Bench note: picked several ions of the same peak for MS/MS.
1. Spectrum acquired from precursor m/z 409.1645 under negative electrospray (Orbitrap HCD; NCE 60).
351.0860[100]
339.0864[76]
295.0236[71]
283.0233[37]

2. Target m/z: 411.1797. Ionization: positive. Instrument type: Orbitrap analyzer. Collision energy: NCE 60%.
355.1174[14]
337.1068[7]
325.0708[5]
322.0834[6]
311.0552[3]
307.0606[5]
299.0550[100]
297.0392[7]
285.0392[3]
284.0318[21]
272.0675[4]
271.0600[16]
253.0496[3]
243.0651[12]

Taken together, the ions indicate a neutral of 410.1718 from 409.1645 as [M-H]-; 410.1724 from 411.1797 as [M+H]+.
FORMULA	C24H26O6
FRAGMENTS	from the [M-H]- precursor, 351.0860 C20H15O6-, 339.0864 C19H15O6-, 283.0233 C15H7O6-
CLASS	Organoheterocyclic compounds / Benzopyrans
SMILES	COc1c(O)cc2oc3cc4c(c(O)c3c(=O)c2c1CC=C(C)C)CCC(C)(C)O4
NAME	3-isomangostin
MAIN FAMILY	Clusiaceae
